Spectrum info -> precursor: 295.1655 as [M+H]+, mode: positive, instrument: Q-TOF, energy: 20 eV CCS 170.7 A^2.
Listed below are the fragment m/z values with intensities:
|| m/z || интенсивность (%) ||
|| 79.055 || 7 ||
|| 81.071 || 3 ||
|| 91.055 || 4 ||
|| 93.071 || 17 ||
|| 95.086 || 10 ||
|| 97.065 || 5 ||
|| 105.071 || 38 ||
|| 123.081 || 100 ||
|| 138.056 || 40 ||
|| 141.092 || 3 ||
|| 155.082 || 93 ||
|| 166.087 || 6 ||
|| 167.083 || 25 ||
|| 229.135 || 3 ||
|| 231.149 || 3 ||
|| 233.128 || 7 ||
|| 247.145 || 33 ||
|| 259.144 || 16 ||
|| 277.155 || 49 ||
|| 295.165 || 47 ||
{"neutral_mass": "294.1580", "formula": "C15H22N2O4", "fragments": "277.155 C15H21N2O3+; 155.082 C7H11N2O2+; 138.056 C7H8NO2+; 123.081 C8H11O+; 105.071 C8H9+", "smiles": "CCCc1cc(C(=O)NC2CC(O)C23CCOCC3)no1"}
